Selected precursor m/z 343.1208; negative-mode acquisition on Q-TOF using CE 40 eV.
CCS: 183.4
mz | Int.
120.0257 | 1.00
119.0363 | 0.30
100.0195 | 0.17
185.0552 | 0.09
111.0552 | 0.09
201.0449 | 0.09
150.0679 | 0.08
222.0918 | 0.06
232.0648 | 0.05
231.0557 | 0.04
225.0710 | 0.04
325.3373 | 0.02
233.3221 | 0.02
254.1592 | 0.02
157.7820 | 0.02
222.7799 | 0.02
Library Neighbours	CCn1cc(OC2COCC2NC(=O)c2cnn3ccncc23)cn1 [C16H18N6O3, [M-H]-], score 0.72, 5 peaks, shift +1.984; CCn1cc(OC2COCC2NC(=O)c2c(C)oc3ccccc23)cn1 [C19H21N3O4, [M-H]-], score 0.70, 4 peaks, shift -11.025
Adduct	[M-H]-
Formula	C17H17FN4O3
Precursor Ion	C17H16FN4O3-
Smiles	c1(C(=O)NC2COCC2Oc2cnn(CC)c2)ccc(F)c(C#N)c1
